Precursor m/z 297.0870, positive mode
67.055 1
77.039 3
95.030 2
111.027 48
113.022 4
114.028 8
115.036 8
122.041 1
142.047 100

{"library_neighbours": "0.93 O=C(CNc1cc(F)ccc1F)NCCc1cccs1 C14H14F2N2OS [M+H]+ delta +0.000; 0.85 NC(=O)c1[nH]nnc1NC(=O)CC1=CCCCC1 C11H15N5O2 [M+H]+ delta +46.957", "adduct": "[M+H]+", "formula": "C14H14F2N2OS", "smiles": "c1(F)cc(F)cc(NCC(=O)NCCc2cccs2)c1", "name": "2-[(3,5-difluorophenyl)amino]-N-[2-(thiophen-2-yl)ethyl]acetamide", "instrument": "Bruker timsTOF Pro 2", "collision_energy": "40 eV", "ccs": "166.6"}
